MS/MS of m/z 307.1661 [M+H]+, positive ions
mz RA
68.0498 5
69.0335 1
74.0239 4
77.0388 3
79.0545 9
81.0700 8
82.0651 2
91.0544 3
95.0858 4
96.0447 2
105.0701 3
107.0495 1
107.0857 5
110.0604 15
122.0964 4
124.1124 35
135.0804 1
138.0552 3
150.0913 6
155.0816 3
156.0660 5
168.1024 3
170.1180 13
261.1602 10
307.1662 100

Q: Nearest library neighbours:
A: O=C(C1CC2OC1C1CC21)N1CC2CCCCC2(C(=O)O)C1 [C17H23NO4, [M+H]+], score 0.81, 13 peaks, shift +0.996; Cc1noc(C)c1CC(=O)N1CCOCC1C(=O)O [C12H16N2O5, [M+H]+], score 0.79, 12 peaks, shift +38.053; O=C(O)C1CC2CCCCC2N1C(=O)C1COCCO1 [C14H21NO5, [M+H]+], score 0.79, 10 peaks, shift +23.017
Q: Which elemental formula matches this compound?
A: C16H22N2O4
Q: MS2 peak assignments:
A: 261.1602 C15H21N2O2+, 170.1180 C9H16NO2+, 150.0913 C9H12NO+, 124.1124 C8H14N+, 110.0604 C6H8NO+, 107.0857 C8H11+, 81.0700 C6H9+, 79.0545 C6H7+
Q: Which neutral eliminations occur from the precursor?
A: CH2O2 (formic acid (or H2O + CO)) to 261.1602
Q: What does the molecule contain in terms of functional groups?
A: carboxylic acid, amide, pyrrolidine
Q: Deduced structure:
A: Cc1onc(C)c1CC(=O)N1C(C(=O)O)CC2CCCCC21
Q: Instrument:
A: Bruker timsTOF Pro 2
Q: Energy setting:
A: 20/40/60 eV combined
Q: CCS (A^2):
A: 173.5
